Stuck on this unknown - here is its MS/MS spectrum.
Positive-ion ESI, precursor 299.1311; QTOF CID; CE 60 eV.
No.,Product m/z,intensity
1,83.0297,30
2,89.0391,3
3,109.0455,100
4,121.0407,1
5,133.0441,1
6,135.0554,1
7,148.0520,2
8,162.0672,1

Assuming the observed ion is [M+H]+, M is 299.1311 - 1.0073 = 298.1238 Da.
Neutral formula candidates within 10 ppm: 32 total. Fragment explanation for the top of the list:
C13H16F2N4O2 -1.0 ppm, 100%
C14H20FN2O2P -2.7 ppm, 100%
C16H15FN4O +2.8 ppm, 100%
Fragment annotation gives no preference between C16H15FN4O and C13H16F2N4O2; C16H15FN4O is the formula (+2.8 ppm, RDBE 11).
Can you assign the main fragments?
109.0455 C7H6F+, loss of C9H10N4O; fluorobenzyl
89.0391 C7H5+, loss of C9H11FN4O
Substructures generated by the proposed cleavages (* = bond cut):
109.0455 *Cc1ccccc1F
89.0391 *Cc1ccccc1*
Taken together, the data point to Cc1noc2ncnc(N(Cc3ccccc3F)C3CC3)c12 (C16H15FN4O).
